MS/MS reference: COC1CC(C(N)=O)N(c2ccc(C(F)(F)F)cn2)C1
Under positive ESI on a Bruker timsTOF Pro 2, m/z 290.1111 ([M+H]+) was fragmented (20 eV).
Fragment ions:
tall: 245.091 [C11H12F3N2O+]
medium: 213.065 [C10H8F3N2+]; 273.086 [C12H12F3N2O2+]
short: 290.112 [C12H15F3N3O2+]
Ion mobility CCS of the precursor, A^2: 156.5
